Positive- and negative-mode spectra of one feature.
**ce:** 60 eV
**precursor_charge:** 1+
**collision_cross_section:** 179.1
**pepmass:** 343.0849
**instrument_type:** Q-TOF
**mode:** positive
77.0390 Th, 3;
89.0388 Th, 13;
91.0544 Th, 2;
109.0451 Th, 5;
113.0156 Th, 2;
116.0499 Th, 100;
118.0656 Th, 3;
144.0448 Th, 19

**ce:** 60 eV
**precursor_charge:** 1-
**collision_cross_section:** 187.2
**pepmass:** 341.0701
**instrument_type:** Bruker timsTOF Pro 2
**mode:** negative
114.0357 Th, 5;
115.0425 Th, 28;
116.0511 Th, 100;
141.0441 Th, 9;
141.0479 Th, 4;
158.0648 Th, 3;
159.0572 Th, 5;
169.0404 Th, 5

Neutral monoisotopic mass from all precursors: 342.0776 from 343.0849 as [M+H]+, 342.0774 from 341.0701 as [M-H]-.
Chemical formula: C18H15ClN2O3. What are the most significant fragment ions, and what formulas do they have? from the [M+H]+ precursor, 144.0448 C9H6NO+, 118.0656 C8H8N+, 116.0499 C8H6N+, 89.0388 C7H5+. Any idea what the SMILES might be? Clc1cccc(C(CC(=O)O)NC(=O)c2cccc3[nH]ccc23)c1.
